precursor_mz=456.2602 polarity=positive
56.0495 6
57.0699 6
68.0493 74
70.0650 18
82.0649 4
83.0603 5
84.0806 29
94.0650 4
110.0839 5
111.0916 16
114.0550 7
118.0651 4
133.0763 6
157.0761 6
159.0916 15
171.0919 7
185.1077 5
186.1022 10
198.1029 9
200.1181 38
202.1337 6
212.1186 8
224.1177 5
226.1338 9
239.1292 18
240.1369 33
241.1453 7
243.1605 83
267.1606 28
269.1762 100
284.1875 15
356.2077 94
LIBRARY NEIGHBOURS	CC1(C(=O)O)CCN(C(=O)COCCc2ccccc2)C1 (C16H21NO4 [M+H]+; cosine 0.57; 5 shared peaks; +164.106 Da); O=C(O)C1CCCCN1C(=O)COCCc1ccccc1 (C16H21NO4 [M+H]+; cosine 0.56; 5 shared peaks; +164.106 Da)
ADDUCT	[M+H]+
NEUTRAL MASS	455.2533
FORMULA	C24H33N5O4
FRAGMENTS	356.2077 C19H26N5O2+, 269.1762 C16H21N4+, 243.1605 C14H19N4+
NEUTRAL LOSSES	C5H8O2 (a Boc group, as isobutene + CO2) to 356.2077
DIAGNOSTIC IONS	70.0650 = pyrrolinium (proline/pyrrolidine immonium)
GROUPS	carboxylic acid; tertiary amine; carbamate; benzene ring; piperazine; pyrrolidine; pyrazole
SMILES	n1(-c2ccccc2)nc(C)cc1N1CCN(C2CC(C(=O)O)N(C(=O)OC(C)(C)C)C2)CC1
INSTRUMENT	Orbitrap ID-X
COLLISION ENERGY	NCE 60
